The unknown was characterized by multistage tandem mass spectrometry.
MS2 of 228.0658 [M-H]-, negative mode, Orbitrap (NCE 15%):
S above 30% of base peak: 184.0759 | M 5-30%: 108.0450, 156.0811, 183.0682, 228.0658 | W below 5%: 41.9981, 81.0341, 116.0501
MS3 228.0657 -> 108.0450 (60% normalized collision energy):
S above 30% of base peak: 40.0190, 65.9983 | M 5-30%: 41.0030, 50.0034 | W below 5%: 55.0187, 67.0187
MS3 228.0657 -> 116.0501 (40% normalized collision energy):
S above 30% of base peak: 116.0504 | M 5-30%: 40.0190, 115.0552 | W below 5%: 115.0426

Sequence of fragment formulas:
C13H10NO3- -(C7H4O2)-> C6H6NO-
C13H10NO3- -(C5H4O3)-> C8H6N-
{"formula": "C13H11NO3", "smiles": "O=C(O)c1c(-c2ccccc2)noc1C1CC1"}
